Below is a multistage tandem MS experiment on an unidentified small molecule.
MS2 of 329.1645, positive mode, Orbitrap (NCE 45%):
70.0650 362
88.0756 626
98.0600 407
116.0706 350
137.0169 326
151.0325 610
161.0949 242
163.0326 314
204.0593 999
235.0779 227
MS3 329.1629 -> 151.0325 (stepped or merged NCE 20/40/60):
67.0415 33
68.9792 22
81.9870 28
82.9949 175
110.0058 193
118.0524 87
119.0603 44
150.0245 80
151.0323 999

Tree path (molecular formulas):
C14H25N4O3S+ -(C7H18N2O3)-> C7H7N2S+
{"adduct": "[M+H]+", "formula": "C14H24N4O3S", "smiles": "CC(C)NS(=O)(=O)c1cnccc1N1CCN(CCO)CC1"}
